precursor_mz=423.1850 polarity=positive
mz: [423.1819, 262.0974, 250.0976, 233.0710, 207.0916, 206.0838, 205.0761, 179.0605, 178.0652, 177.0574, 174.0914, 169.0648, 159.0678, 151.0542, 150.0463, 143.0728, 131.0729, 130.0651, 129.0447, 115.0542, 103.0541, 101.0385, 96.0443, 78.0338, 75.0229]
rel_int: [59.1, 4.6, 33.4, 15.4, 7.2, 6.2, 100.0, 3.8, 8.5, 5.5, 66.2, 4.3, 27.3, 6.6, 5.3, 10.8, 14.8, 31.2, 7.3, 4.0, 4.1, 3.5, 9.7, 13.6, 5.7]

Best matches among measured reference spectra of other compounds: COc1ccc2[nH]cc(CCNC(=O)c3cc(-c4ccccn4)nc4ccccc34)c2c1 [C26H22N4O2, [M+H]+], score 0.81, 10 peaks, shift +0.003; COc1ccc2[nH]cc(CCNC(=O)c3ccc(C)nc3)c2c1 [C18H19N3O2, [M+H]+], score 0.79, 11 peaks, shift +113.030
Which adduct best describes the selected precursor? [M+H]+
Identify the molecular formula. C23H26N4O2S
Output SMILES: N1(c2ccc(-c3ccccc3C)nn2)CCN(S(=O)(=O)CCc2ccccc2)CC1
Instrument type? Orbitrap ID-X, MSn scans merged into one pseudo-MS2
CE: NCE 20/40/45/60 merged
